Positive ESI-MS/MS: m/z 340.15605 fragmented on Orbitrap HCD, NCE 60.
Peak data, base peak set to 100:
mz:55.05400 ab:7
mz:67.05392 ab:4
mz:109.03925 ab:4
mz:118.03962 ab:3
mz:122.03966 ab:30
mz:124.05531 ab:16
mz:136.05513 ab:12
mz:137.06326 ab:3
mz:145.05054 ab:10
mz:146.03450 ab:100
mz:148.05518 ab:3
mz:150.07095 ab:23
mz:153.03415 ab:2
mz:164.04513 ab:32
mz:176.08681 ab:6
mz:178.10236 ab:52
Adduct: [M+H]+
Neutral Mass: 339.1495
Formula: C18H18FN5O
Groups: amide, aniline nitrogen, benzene ring, piperidine, pyrazole, pyrimidine, aryl fluoride
Smiles: O=C(NC1CCCN(c2ccccc2F)C1)c1cnn2cccnc12
